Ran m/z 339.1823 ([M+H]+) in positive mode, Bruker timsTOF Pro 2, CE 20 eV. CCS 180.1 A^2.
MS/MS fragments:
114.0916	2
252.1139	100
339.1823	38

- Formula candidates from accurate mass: C19H22N4O2 (+2.2 ppm), C14H28FN2O4P (-6.1 ppm), C17H21F3N4 (+9.4 ppm); 38 CHNOPSFCl formulas within 10 ppm
- MolecularFormula: C19H22N4O2
- Exercise: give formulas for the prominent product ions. 252.1139 C15H14N3O+
- What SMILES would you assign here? N#CCCN(CCN1CCOCC1)C(=O)c1nccc2ccccc12
- Name: N-(2-cyanoethyl)-N-[2-(morpholin-4-yl)ethyl]isoquinoline-1-carboxamide
